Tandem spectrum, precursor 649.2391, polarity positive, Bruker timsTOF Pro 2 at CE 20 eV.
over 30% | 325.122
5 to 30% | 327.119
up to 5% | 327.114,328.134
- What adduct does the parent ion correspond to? [2M+H]+
- Empirical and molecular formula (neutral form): C15H20N2O4S
- Formula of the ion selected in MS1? C30H41N4O8S2+
- Fragment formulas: 325.122 C15H21N2O4S+
